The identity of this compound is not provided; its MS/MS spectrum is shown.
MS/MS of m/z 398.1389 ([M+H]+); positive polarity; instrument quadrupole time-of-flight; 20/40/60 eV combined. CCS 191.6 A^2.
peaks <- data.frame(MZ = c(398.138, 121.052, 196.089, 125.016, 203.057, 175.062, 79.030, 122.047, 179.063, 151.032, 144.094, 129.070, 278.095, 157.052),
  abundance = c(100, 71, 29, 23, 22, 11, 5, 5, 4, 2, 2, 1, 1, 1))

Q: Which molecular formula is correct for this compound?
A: C20H20ClN5O2
Q: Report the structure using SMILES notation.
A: c1(CC2CCCN2C(=O)CCc2nc(-c3ncccn3)no2)ccccc1Cl
